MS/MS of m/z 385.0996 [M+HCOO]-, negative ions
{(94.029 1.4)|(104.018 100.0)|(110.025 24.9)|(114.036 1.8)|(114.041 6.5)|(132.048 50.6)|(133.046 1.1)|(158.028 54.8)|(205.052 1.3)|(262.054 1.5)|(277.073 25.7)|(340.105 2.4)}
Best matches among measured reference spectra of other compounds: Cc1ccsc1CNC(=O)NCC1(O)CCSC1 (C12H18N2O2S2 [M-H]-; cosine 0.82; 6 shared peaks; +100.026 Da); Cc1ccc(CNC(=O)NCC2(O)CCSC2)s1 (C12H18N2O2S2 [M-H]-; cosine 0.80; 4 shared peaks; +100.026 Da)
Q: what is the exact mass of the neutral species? 340.1012
Provide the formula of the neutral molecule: C16H21ClN2O2S
Assigned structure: O=C(NCC1(O)CCSC1)NCC1(c2ccc(Cl)cc2)CC1
Which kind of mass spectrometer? Bruker timsTOF Pro 2
Which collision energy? 40 eV
CCS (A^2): 190.6
